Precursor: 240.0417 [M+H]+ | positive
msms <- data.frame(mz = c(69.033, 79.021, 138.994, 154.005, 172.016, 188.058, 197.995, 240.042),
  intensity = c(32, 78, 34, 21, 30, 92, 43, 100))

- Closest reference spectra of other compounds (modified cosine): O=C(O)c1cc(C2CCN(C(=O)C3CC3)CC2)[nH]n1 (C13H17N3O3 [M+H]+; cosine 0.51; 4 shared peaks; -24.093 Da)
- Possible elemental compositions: C9H6FN3O4 (+0.8 ppm), C10H10NO4P (-1.3 ppm), C11H10ClNO3 (-2.1 ppm), C5H11ClN5O2P (+2.2 ppm); 10 CHNOPSFCl formulas within 5 ppm
- Molecular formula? C11H10ClNO3
- SMILES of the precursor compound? O=C(O)c1ccc(NC(=O)C2CC2)cc1Cl
- Which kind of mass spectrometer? Orbitrap ID-X
- Energy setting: NCE 20%
